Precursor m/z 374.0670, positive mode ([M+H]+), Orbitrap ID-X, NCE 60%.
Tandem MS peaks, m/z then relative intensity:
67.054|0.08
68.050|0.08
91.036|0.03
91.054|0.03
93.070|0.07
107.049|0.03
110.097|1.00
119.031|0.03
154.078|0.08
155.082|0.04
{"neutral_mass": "373.0601", "fragments": "110.097 C7H12N+; 93.070 C7H9+; 68.050 C4H6N+; 67.054 C5H7+", "formula": "C15H18BrF2N3O", "smiles": "O=C(C1CC(F)(F)C1)N1C2CCC1CC(n1cc(Br)cn1)C2"}
